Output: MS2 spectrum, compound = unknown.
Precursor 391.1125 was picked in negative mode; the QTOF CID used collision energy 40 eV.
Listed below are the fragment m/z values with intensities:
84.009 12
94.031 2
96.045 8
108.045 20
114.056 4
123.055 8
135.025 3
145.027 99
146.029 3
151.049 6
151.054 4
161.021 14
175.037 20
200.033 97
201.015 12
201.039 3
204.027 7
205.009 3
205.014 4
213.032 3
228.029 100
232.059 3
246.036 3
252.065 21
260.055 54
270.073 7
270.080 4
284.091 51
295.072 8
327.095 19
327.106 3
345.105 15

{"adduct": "[M+HCOO]-", "formula": "C15H17F3N2O4", "smiles": "O=C(c1ccc(C(F)(F)F)cc1OC)N1CC(O)C(CC(N)=O)C1"}
